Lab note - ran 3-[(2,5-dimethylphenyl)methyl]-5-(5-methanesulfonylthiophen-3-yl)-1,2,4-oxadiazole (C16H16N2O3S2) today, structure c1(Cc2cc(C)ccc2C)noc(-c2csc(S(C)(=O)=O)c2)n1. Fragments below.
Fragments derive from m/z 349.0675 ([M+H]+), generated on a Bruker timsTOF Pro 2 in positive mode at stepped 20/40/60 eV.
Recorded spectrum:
# MZ  norm. int. (%)
68.980  3
81.987  10
91.055  9
109.983  19
117.071  3
119.086  40
147.068  3
161.108  5
162.092  16
188.968  100
190.964  10
349.068  7
